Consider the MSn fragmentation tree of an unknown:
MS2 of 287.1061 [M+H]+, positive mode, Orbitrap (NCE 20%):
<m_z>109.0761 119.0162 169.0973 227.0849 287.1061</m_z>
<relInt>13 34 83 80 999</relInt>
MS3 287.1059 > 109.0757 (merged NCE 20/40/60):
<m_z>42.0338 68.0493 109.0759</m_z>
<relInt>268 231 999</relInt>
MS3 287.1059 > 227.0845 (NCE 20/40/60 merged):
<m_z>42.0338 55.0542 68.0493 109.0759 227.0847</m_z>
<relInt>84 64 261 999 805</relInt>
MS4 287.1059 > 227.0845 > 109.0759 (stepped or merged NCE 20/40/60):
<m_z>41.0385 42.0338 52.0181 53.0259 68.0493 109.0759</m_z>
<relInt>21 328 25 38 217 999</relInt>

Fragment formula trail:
C12H19N2O4S+ -(C6H10O4S)-> C6H9N2+
C12H19N2O4S+ -(C2H4O2)-> C10H15N2O2S+ -(C4H6O2S)-> C6H9N2+
- Which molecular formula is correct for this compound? C12H18N2O4S
- Structural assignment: Cc1nn(C2CCS(=O)(=O)C2)c(C)c1CCC(=O)O
